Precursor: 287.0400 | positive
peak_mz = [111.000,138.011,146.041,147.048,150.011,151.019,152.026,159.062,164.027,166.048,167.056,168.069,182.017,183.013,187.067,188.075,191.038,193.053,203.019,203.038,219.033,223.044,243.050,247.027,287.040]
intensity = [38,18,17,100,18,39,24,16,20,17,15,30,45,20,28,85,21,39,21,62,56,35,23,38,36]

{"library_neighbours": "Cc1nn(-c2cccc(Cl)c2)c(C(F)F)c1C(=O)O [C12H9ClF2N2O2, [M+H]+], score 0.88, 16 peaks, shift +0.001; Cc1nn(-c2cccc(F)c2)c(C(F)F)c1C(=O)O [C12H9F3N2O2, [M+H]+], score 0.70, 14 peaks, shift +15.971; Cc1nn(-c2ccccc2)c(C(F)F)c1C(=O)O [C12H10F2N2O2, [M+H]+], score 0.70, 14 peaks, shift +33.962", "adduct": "[M+H]+", "formula": "C12H9ClF2N2O2", "fragments": "247.027 C12H8ClN2O2+, 223.044 C11H9ClFN2+, 203.038 C11H8ClN2+, 193.053 C10H10ClN2+, 188.075 C11H9FN2+", "groups": "carboxylic acid; benzene ring; pyrazole; aryl chloride", "smiles": "Cc1nn(-c2ccccc2Cl)c(C(F)F)c1C(=O)O", "instrument": "Bruker timsTOF Pro 2", "collision_energy": "40 eV", "ccs": "154.6"}
